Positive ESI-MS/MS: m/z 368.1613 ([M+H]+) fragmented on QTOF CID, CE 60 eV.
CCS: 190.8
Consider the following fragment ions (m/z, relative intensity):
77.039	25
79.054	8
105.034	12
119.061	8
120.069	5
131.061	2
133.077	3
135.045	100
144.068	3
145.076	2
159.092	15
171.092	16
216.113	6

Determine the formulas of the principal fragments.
216.113 C12H14N3O+; 171.092 C11H11N2+; 159.092 C10H11N2+; 135.045 C8H7O2+; 119.061 C7H7N2+; 105.034 C7H5O+; 79.054 C6H7+; 77.039 C6H5+
Q: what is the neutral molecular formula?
C20H21N3O4
Which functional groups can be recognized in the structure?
amide; lactam; aniline nitrogen; benzene ring
What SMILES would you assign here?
O=C(CNc1ccccc1N1CCCC1=O)NCc1ccc2c(c1)OCO2
